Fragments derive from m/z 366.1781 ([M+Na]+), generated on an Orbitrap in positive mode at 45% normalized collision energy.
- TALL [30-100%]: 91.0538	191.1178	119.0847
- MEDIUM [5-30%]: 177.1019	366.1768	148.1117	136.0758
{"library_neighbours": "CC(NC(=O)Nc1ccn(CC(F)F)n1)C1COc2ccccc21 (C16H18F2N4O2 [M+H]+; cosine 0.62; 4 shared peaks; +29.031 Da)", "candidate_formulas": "C17H27F2N3S (-1.4 ppm), C19H25N3O3 (-2.1 ppm), C11H27ClFN7O2 (-2.9 ppm), C13H30ClN3O5 (+4.3 ppm); 20 CHNOPSFCl formulas within 5 ppm", "formula": "C19H25N3O3", "fragments": "191.1178 C11H15N2O+; 177.1019 C10H13N2O+; 91.0538 C7H7+", "smiles": "COc1ccccc1N1CCN(C(=O)c2nc(C(C)C)oc2C)CC1", "name": "1-(2-METHOXYPHENYL)-4-[5-METHYL-2-(PROPAN-2-YL)-1,3-OXAZOLE-4-CARBONYL]PIPERAZINE"}
